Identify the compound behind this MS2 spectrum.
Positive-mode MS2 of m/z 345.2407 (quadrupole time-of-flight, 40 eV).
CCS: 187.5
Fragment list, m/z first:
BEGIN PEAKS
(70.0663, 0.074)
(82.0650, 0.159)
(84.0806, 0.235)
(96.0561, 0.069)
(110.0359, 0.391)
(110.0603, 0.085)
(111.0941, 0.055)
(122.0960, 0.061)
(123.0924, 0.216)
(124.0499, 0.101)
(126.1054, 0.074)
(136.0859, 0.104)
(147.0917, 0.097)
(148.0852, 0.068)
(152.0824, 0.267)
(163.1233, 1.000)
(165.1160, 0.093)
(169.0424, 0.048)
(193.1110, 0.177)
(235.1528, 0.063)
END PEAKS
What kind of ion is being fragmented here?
[M+H]+
What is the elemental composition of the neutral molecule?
C18H28N6O
Can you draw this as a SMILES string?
Cc1nn(C)c(C)c1C1CCCN1CC(=O)Nc1ccnn1C(C)C
Name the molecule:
N-[1-(propan-2-yl)-1H-pyrazol-5-yl]-2-[2-(1,3,5-trimethyl-1H-pyrazol-4-yl)pyrrolidin-1-yl]acetamide
